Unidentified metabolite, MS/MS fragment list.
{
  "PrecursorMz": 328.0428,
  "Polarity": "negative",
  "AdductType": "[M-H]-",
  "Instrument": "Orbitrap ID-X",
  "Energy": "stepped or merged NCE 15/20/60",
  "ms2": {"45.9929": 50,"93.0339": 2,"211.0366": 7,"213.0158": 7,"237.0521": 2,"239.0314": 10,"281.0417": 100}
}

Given [M-H]-, one obtains M = 328.0428 + 1.0073 = 329.0501 Da.
Mass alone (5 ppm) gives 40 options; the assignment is C14H10F3NO5, error -3.1 ppm, RDBE 9.
Assigned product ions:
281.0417 C14H8F3O3-, loss of HNO2
239.0314 C12H6F3O2-, loss of C2H3NO3
45.9929 NO2-, loss of C14H9F3O3
Thus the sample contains Nitisinone (C14H10F3NO5), drawn as O=C1CCCC(=O)C1C(=O)c1ccc(C(F)(F)F)cc1[N+](=O)[O-].
